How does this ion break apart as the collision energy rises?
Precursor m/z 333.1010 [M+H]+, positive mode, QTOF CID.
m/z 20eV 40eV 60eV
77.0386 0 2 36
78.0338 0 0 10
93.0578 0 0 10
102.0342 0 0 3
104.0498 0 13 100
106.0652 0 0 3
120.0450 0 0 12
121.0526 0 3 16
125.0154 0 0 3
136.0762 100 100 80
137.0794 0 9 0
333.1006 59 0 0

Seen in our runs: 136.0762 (C8H10NO+) tops the low-energy scan, 104.0498 (C7H6N+) tops the high-energy scan.
FRAGMENTS: 136.0762 C8H10NO+, 120.0450 C7H6NO+, 104.0498 C7H6N+, 93.0578 C6H7N+, 78.0338 C5H4N+, 77.0386 C6H5+
FORMULA: C17H17ClN2O3
SMILES: C(=O)(NCCc1ccnc(OC)c1)C1COc2ccc(Cl)cc21
